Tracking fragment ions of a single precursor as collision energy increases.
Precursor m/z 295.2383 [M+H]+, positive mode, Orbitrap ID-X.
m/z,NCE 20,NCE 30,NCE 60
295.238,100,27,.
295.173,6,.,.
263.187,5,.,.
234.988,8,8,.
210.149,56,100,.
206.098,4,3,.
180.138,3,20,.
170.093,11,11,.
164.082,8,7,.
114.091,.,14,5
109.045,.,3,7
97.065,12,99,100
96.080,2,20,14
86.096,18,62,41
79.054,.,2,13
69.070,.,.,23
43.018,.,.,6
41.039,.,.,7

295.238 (C17H31N2O2+) rules the low-energy spectrum, and 97.065 (C6H9O+) rules the high-energy one.
- Top-ranked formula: C17H30N2O2
- Annotation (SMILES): CC1(C)CC1C(=O)NCC1(N2CCCCC2)CCOCC1
